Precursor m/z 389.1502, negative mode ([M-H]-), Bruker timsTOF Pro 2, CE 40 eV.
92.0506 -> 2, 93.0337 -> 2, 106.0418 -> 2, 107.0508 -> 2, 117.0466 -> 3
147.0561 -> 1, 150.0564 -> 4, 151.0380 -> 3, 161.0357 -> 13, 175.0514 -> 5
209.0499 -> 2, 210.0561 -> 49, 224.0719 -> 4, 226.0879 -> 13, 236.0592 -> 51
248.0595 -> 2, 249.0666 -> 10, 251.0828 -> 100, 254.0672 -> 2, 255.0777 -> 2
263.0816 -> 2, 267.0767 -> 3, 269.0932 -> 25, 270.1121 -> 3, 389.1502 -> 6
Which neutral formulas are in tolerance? C23H22N2O4 (-1.2 ppm), C16H27F4O4P (-2.1 ppm), C24H18N6 (-4.7 ppm), C12H25ClF2N6O4 (-4.9 ppm), C13H20F6N6O (-7.2 ppm); 118 CHNOPSFCl formulas within 10 ppm. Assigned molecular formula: C23H22N2O4. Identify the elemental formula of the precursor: C23H21N2O4-. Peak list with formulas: 269.0932 C15H13N2O3-, 251.0828 C15H11N2O2-, 236.0592 C14H8N2O2-, 210.0561 C13H8NO2-, 161.0357 C8H5N2O2-. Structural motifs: amide; phenol; methoxy; benzene ring. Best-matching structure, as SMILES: COc1ccc(C(=O)Nc2ccccc2C(=O)NCCc2ccc(O)cc2)cc1.
